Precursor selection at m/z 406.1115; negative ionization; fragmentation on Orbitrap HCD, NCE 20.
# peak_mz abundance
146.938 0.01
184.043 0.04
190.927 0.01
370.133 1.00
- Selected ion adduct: [M+Cl]-
- Best-fit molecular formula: C18H21N5O2S
- Please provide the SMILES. Cc1ccc(C)c(S(=O)(=O)NCCNc2ccc(-n3cccc3)nn2)c1
